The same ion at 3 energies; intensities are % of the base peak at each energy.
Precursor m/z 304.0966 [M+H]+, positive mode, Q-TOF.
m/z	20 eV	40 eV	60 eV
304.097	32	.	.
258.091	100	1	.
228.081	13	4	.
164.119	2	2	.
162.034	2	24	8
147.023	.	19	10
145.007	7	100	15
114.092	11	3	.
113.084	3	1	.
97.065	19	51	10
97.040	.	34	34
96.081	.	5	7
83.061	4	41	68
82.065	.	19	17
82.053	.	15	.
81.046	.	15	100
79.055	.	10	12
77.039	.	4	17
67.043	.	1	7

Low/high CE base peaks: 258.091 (C10H16N3O3S+) / 81.046 (C4H5N2+).
Assign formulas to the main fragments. 258.091 C10H16N3O3S+, 228.081 C9H14N3O2S+, 162.034 C4H8N3O2S+, 147.023 C4H7N2O2S+, 145.007 C4H5N2O2S+, 114.092 C6H12NO+, 97.065 C6H9O+, 83.061 C4H7N2+. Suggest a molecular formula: C11H17N3O5S. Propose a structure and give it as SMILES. O=C(O)C(NS(=O)(=O)c1ccnn1C)C1CCOCC1.
